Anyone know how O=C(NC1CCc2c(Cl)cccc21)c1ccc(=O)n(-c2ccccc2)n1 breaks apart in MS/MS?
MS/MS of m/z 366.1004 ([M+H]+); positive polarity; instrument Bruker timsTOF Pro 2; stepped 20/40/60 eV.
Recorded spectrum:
- s over 30%: 151.032	366.102
- m 5 to 30%: 77.039	115.055	116.063	199.051	216.078
- w up to 5%: 105.045	173.072
